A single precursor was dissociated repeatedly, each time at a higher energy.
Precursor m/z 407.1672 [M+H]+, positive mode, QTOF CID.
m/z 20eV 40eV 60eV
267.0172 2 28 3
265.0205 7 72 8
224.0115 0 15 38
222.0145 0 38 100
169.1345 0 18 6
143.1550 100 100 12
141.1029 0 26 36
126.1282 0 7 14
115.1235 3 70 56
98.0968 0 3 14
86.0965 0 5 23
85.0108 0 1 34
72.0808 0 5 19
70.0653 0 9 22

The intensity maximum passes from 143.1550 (C8H19N2+) at low energy to 222.0145 (C11H9ClNS+) at high energy.
Question: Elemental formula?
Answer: C20H27ClN4OS
Question: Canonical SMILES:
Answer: CCN(CC)C1CCN(C(=O)NCCc2csc(-c3ccc(Cl)cc3)n2)C1
